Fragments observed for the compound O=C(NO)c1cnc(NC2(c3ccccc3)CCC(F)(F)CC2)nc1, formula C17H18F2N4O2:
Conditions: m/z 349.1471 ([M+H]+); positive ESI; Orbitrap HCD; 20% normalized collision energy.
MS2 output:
ProductMz	intensity [%]	label
91.0541	3	C7H7+
155.0562	100	C5H7N4O2+
195.0982	16	C12H13F2+
349.1480	2	C17H19F2N4O2+
